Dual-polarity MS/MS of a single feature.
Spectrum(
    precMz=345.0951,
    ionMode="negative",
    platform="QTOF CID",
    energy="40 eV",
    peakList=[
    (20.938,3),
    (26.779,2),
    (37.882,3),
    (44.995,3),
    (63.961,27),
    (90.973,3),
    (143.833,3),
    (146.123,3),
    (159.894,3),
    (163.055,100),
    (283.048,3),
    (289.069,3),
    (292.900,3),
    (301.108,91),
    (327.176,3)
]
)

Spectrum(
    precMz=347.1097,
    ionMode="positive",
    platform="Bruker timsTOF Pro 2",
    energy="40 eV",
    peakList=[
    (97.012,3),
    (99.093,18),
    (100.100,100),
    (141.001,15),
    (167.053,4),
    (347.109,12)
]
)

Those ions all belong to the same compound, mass 346.1024 from 345.0951 as [M-H]-; 346.1024 from 347.1097 as [M+H]+.
Molecular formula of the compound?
C14H22N2O4S2
Fragmentation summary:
from the [M-H]- precursor, 289.069 C11H17N2O3S2-; 283.048 C13H15O3S2-; 90.973 CHNO2S-; 63.961 O2S-
Any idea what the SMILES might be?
CN1CCN(S(=O)(=O)c2cc(C(=O)O)sc2C(C)(C)C)CC1
